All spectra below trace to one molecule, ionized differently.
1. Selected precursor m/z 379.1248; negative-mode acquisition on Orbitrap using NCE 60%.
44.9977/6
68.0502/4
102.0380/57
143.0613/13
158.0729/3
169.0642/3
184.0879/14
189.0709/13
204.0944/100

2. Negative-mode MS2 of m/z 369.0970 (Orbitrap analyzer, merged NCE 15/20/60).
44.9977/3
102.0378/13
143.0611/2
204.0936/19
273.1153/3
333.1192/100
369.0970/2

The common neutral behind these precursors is 334.1266 from 379.1248 as [M+HCOO]-; 334.1276 from 369.0970 as [M+Cl]-.
What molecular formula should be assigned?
C16H19FN4OS
What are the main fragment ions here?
from the [M+HCOO]- precursor, 204.0944 C11H11FN3-, 184.0879 C11H10N3-, 102.0380 C4H8NS-, 68.0502 C4H6N-
Which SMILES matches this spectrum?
Cc1cc(C)n(-c2ccc(NC(=O)N3CCSCC3)cc2F)n1
